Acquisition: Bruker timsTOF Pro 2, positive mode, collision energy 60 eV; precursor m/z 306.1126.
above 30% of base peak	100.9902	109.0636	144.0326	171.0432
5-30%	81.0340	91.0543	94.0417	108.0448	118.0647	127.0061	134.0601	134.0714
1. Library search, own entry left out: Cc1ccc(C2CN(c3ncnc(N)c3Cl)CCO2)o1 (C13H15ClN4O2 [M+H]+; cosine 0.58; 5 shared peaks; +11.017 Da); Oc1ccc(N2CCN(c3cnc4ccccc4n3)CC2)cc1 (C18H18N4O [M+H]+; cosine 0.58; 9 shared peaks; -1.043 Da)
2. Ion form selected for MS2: [M+H]+
3. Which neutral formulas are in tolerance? C9H13F2N7O3 (+1.7 ppm), C14H16ClN5O (+3.2 ppm), C9H21FNO7P (+4.4 ppm), C14H24ClNS2 (+4.8 ppm); 46 CHNOPSFCl formulas within 10 ppm
4. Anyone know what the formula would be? C14H16ClN5O
5. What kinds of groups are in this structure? phenol, aniline nitrogen, benzene ring, piperazine, pyrimidine, aryl chloride
6. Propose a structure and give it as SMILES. Nc1ncnc(N2CCN(c3ccc(O)cc3)CC2)c1Cl
